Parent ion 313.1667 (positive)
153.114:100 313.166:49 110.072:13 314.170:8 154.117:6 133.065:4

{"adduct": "[M+H]+", "formula": "C17H20N4O2", "fragments": "153.114 C7H13N4+; 133.065 C9H9O+; 110.072 C5H8N3+", "smiles": "CN(Cc1nnc2n1CCC2)C(=O)C1CCOc2ccccc21", "instrument": "Bruker timsTOF Pro 2", "collision_energy": "20 eV", "ccs": "171.7"}
